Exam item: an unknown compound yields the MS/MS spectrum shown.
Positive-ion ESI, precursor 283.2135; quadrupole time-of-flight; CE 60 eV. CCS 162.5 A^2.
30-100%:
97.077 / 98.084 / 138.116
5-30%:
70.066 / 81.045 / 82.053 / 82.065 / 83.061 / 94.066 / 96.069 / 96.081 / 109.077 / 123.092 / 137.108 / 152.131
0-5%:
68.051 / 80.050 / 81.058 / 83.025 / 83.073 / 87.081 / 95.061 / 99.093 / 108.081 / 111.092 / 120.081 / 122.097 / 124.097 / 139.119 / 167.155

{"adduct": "[M+H]+", "precursor_ion": "C14H27N4O2+", "fragments": "138.116 C8H14N2+, 137.108 C8H13N2+, 123.092 C7H11N2+, 97.077 C5H9N2+, 96.069 C5H8N2+, 83.061 C4H7N2+, 82.065 C5H8N+, 82.053 C4H6N2+", "formula": "C14H26N4O2", "rdbe": "4", "smiles": "CCC(C)(CN1CCN(C)C(c2nc(C)no2)C1)OC"}
